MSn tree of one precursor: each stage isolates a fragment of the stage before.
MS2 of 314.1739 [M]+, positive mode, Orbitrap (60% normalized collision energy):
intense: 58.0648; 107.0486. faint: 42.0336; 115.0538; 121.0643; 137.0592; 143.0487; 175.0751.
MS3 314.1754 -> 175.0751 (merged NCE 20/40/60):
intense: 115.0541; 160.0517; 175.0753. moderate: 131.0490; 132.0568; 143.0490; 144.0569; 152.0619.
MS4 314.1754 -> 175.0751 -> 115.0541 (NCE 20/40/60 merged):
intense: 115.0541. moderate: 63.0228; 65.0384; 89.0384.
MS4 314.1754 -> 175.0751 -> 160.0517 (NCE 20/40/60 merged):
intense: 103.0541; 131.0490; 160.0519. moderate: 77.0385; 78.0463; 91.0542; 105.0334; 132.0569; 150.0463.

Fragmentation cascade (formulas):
C19H24NO3+ -(C8H13NO)-> C11H11O2+ -(C2H4O2)-> C9H7+
C19H24NO3+ -(C8H13NO)-> C11H11O2+ -(CH3)-> C10H8O2+
1. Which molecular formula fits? C19H24NO3+
2. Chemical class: Isoquinolines and derivatives
3. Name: Lotusine
4. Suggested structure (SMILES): COc1cc2c(cc1O)CC[N+](C)(C)C2Cc1ccc(O)cc1
